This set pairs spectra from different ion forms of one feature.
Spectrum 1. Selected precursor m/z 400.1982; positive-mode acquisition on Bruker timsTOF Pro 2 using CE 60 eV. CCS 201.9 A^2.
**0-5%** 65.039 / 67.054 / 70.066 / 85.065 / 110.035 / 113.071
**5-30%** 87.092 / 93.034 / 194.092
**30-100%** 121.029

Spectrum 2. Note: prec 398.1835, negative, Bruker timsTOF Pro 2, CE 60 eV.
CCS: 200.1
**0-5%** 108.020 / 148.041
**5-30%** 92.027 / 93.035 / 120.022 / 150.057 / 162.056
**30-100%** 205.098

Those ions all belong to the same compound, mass 399.1909 from 400.1982 as [M+H]+; 399.1908 from 398.1835 as [M-H]-.
1. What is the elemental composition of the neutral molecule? C20H25N5O4
2. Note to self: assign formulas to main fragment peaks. from the [M+H]+ precursor, 194.092 C9H12N3O2+; 121.029 C7H5O2+; 113.071 C5H9N2O+; 93.034 C6H5O+; 87.092 C4H11N2+
3. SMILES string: O=C(Nc1cnn(CC2CCCO2)c1)N1CCN(C(=O)c2ccc(O)cc2)CC1
